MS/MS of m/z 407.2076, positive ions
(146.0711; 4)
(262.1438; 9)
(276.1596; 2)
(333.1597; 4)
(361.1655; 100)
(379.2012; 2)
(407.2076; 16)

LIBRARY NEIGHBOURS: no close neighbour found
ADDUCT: [M+H]+
FORMULA: C23H26N4O3
PRECURSOR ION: C23H27N4O3+
SMILES: CCOC(=O)C1=C(C)NC2=C(C(=O)CC(C)(C)C2)C1c1cn(-c2ccccc2)nn1
INSTRUMENT: Orbitrap ID-X
COLLISION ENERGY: NCE 20
